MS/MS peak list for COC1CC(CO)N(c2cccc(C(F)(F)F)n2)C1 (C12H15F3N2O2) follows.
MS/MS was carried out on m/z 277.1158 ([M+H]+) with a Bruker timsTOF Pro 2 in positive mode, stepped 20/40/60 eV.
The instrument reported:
126.015;120
128.031;69
146.022;270
155.045;83
157.076;78
169.058;62
175.049;95
181.058;104
187.053;341
189.064;98
201.064;200
207.073;175
227.079;460
245.090;379
259.106;254
277.117;1000
